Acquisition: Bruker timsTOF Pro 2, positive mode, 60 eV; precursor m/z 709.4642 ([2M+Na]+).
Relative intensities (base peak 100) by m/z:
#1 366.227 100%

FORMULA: C19H29N5O
RDBE: 8
